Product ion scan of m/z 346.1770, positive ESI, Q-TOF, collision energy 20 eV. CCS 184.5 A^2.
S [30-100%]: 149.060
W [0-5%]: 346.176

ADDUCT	[M+H]+
CANDIDATE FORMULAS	C11H23N9O2S (+0.5 ppm), C18H23N3O4 (+2.5 ppm), C23H23NO2 (-9.1 ppm); 48 CHNOPSFCl formulas within 10 ppm
FORMULA	C18H23N3O4
FRAGMENTS	149.060 C9H9O2+
GROUPS	amide, methoxy, benzene ring, morpholine
SMILES	COc1cc(C(=O)N2CCOCC2c2noc(C(C)C)n2)ccc1C
NAME	4-(3-methoxy-4-methylbenzoyl)-3-[5-(propan-2-yl)-1,2,4-oxadiazol-3-yl]morpholine
